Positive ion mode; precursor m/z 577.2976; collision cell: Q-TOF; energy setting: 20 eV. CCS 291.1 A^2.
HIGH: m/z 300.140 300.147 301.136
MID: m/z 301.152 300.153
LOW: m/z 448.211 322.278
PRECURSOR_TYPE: [2M+Na]+
Formula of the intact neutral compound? C13H19N5O2
